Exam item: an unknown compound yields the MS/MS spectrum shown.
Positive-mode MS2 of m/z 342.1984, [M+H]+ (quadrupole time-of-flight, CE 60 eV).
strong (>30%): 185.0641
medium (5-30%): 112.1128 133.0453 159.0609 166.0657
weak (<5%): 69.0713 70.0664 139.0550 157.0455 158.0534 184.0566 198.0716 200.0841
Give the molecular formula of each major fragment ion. 185.0641 C12H8FN+, 184.0566 C12H7FN+, 166.0657 C12H8N+, 112.1128 C7H14N+, 70.0664 C4H8N+. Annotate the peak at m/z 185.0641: C12H8FN+. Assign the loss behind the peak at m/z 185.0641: C8H17N2O. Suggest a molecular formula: C20H24FN3O. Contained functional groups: amide; tertiary amine; benzene ring; pyridine; piperidine; aryl fluoride. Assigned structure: CC1CCN(CC(=O)NC(c2ccncc2)c2ccc(F)cc2)CC1.
